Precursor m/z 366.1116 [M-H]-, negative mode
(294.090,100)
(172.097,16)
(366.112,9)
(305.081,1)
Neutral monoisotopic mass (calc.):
367.1187
What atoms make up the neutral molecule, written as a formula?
C18H22ClNO5
IHD?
8
Anyone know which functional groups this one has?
carboxylic acid, amide, benzene ring, aryl chloride
SMILES:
C1COCCC1N(CCC(=O)O)C(=O)C1COc2ccc(Cl)cc2C1
Instrument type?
Bruker timsTOF Pro 2
Energy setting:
20 eV
Collision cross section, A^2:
199.4
